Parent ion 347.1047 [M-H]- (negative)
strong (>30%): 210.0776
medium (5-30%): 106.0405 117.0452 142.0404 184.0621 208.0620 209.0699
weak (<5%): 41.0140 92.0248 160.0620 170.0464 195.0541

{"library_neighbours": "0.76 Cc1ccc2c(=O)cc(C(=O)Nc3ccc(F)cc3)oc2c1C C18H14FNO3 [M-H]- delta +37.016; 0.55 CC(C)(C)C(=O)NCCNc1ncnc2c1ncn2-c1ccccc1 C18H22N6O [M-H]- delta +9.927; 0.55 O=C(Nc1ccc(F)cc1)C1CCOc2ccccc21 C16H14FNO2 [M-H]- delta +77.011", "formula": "C18H13FN6O", "fragments": "210.0776 C11H8N5-, 209.0699 C11H7N5-, 208.0620 C11H6N5-", "rdbe": "15", "smiles": "Cc1c(C(=O)Nc2ccc(F)cc2)cnc2nc(-c3cccnc3)nn12", "name": "N-(4-fluorophenyl)-7-methyl-2-(3-pyridinyl)[1,2,4]triazolo[1,5-a]pyrimidine-6-carboxamide", "instrument": "Orbitrap ID-X", "collision_energy": "NCE 60"}
